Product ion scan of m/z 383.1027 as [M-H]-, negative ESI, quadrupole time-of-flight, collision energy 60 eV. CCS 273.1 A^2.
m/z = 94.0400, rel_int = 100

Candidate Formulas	C18H17ClN6O2 (-0.5 ppm), C10H21ClF4N6OS (-5.8 ppm), C24H12N6 (-6.2 ppm), C11H21F4N2O6P (+6.9 ppm); 160 CHNOPSFCl formulas within 10 ppm
Formula	C18H17ClN6O2
Fragments	94.0400 C4H4N3-
Smiles	O=C(Nc1ccncn1)N1CCCC(c2nc(-c3ccc(Cl)cc3)no2)C1
